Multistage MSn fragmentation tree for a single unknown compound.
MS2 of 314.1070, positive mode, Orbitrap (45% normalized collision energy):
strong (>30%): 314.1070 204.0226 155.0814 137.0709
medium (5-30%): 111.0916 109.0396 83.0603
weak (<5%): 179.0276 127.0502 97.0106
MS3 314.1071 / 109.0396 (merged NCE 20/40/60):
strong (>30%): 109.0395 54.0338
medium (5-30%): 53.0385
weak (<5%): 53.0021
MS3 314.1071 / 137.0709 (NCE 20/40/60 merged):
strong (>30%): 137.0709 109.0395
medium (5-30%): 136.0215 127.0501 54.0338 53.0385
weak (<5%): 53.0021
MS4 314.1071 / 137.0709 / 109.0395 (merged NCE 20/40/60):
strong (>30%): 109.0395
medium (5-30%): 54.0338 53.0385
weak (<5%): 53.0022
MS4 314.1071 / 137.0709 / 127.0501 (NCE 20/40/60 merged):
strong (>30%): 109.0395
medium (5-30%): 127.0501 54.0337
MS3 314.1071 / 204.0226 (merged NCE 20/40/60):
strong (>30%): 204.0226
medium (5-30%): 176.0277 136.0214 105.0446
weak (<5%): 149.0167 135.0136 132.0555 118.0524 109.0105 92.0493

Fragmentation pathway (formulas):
C15H16N5OS+, minus C10H11N3S gives C5H5N2O+
C15H16N5OS+, minus C8H7N3S gives C7H9N2O+, minus C2H4 gives C5H5N2O+
C15H16N5OS+, minus C6H10N2 gives C9H6N3OS+
ADDUCT: [M+H]+
FORMULA: C15H15N5OS
SMILES: c1(-c2csc(NC(=O)c3cc(C)n(CC)n3)n2)cccnc1
